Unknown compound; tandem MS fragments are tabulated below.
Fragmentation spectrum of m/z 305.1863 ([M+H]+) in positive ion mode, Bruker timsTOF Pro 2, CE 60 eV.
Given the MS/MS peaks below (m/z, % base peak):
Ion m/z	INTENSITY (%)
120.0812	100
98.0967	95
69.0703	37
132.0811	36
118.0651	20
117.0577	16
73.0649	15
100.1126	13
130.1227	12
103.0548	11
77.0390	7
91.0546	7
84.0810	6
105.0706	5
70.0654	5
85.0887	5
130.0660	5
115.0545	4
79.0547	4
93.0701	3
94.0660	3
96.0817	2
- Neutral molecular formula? C17H24N2O3
- List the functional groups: ester, amide, methoxy, secondary amine, benzene ring
- Candidate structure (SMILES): COC(=O)C(NCC(=O)N1CCc2ccccc21)C(C)(C)C
- Annotated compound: methyl 2-{[2-(2,3-dihydro-1H-indol-1-yl)-2-oxoethyl]amino}-3,3-dimethylbutanoate
